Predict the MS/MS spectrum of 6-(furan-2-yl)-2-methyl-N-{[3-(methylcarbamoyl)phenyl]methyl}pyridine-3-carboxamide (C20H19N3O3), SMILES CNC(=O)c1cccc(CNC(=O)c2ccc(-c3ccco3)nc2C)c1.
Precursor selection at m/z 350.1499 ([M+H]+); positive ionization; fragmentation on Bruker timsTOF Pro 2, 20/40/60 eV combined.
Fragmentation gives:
(91.0550,8) "C7H7+", (103.0548,6) "C8H7+", (119.0499,17) "C8H7O+", (120.0813,3) "C8H10N+", (130.0661,10) "C9H8N+", (131.0499,3) "C9H7O+", (148.0765,13) "C9H10NO+", (158.0608,18) "C10H8NO+", (186.0560,44) "C11H8NO2+", (245.0842,2), (319.1091,40) "C19H15N2O3+", (350.1507,100) "C20H20N3O3+"
Ion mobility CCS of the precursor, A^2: 176.6
